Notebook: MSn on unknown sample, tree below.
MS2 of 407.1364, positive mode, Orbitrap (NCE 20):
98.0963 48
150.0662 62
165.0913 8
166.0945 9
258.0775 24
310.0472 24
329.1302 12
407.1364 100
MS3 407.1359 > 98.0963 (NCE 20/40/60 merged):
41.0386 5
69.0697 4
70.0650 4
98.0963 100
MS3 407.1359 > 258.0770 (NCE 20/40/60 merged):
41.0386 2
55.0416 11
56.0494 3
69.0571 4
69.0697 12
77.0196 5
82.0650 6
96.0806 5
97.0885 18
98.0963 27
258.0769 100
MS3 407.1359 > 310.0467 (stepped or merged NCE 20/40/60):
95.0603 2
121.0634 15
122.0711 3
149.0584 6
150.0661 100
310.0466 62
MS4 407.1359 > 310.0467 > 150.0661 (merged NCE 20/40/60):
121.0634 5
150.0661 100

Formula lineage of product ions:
C16H22F3N4O3S+ -(C10H10F3N3O3S)-> C6H12N+
C16H22F3N4O3S+ -(C7H7N3O)-> C9H15F3NO2S+
Q: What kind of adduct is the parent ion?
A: [M+H]+
Q: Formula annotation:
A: C16H21F3N4O3S
Q: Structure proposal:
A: Cc1cn2nc(OCC3CCN(S(=O)(=O)CCC(F)(F)F)CC3)ccc2n1
